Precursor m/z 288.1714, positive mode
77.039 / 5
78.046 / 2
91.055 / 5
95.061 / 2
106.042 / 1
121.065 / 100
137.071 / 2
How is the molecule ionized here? [M+H]+
Formula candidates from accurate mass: C8H23ClFN7O (+1.6 ppm), C16H21N3O2 (+2.6 ppm), C11H21F4N3O (+7.1 ppm); 14 CHNOPSFCl formulas within 10 ppm
So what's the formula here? C16H21N3O2
Peak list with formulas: 121.065 C8H9O+; 91.055 C7H7+; 77.039 C6H5+
Notable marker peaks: 121.065 = methoxybenzyl; 91.055 = benzyl/tropylium; 77.039 = phenyl
Structure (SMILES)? C(c1ccc(OC)cc1)N(C)C(=O)CCc1cnn(C)c1
Instrument: Bruker timsTOF Pro 2
Which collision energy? 40 eV
Collision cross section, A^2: 164.5
